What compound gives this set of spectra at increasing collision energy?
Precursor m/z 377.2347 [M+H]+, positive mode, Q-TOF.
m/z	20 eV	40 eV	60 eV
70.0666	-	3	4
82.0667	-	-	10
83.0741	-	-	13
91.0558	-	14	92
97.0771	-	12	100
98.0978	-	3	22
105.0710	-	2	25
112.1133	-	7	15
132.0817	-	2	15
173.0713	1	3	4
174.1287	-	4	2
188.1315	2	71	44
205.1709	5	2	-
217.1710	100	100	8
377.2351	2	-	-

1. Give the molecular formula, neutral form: C23H28N4O
2. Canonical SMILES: CCC1CN(CCc2nc3ccccc3c(=O)[nH]2)CCN1Cc1ccccc1
3. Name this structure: 2-[2-(4-benzyl-3-ethylpiperazin-1-yl)ethyl]-3,4-dihydroquinazolin-4-one
